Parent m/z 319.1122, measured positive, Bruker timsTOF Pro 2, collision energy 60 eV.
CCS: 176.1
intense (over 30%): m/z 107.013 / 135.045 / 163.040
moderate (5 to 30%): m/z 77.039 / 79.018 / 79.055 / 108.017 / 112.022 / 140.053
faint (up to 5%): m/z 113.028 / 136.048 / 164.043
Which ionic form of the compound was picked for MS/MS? [M+H]+
Which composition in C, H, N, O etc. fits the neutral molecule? C16H18N2O3S
Structural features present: amide, benzene ring, thiazole
Structure, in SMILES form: CCC(NC(=O)c1ccc2c(c1)OCCO2)c1nc(C)cs1
